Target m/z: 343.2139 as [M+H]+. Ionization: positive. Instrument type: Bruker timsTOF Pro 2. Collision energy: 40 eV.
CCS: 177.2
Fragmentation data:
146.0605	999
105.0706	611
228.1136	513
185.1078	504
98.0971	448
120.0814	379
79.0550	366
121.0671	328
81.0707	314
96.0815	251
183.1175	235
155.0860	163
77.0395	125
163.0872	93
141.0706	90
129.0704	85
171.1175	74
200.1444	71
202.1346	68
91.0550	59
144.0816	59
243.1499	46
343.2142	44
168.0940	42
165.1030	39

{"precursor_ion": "C19H27N4O2+", "formula": "C19H26N4O2", "rdbe": "9", "smiles": "Cc1nccn1Cc1cccc(CNC(=O)NCC2CCCC2O)c1"}
